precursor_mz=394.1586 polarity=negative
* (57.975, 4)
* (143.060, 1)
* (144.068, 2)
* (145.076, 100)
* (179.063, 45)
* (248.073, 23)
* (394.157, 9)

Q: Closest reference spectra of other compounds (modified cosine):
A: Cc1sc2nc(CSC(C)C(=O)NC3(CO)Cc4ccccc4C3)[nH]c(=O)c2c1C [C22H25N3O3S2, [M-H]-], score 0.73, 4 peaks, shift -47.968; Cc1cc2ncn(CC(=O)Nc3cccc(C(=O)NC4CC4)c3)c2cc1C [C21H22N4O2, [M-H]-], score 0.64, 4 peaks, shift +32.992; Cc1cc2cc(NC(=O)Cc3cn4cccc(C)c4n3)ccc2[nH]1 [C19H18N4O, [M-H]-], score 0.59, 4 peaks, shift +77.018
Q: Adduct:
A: [M-H]-
Q: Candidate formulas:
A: C22H25N3O2S (-2.2 ppm), C20H19F2N7 (-2.8 ppm), C14H27ClFN7OS (-2.9 ppm), C15H25N9S2 (-3.9 ppm), C10H22F5N9S (+5.0 ppm); 50 CHNOPSFCl formulas within 5 ppm
Q: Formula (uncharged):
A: C22H25N3O2S
Q: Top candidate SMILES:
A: Cc1cc(C)c(NC(=O)CC2SC(Nc3ccc(C)c(C)c3)=NC2=O)c(C)c1
Q: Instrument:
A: Orbitrap ID-X
Q: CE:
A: NCE 15/20/60 merged
